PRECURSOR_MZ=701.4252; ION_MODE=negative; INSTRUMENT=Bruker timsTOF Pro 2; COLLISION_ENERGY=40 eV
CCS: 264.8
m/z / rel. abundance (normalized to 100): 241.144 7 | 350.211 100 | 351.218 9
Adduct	[2M-H]-
Neutral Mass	351.2171
Formula	C19H25N7
Fragments	350.211 C19H24N7-; 241.144 C14H17N4-
Rdbe	11
Groups	tertiary amine, pyridine, pyrazole
Smiles	C1c2c(cnn2-c2ccncc2)CN(Cc2n[nH]c(CC)n2)CC1(C)C
